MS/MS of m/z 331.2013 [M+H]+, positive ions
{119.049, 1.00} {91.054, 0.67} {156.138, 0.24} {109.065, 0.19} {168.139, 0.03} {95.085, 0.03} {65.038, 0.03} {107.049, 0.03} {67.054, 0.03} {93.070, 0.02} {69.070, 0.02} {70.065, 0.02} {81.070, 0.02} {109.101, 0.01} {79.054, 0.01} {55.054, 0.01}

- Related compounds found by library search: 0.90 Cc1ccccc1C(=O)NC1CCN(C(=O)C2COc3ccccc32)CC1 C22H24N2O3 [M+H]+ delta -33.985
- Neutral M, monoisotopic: 330.1943
- Molecular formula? C19H26N2O3
- Give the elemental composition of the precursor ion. C19H27N2O3+
- Note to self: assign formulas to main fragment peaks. 156.138 C9H18NO+, 119.049 C8H7O+, 91.054 C7H7+
- Which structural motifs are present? amide, benzene ring, pyrrolidine
- In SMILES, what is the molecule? Cc1ccccc1C(=O)NCC(=O)N1CCC(C2CCOCC2)C1
- MS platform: Orbitrap ID-X
- Which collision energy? NCE 60%
